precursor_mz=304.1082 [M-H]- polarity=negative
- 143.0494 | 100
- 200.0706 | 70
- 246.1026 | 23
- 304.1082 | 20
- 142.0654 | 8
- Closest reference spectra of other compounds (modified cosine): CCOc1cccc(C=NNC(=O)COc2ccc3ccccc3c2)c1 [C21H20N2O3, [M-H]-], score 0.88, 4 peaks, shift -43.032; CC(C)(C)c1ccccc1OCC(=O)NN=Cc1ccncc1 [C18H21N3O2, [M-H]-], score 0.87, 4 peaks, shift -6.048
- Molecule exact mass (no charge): 305.1164
- Identify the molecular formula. C18H15N3O2
- Main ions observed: 200.0706 C12H10NO2-, 143.0494 C10H7O-
- Give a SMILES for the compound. O=C(COc1cccc2ccccc12)NN=Cc1cccnc1
- Known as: 2-(1-Naphthyloxy)-N'-(3-pyridylmethylene)acethydrazide
- Which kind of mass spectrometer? Orbitrap ID-X
- Energy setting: NCE 20
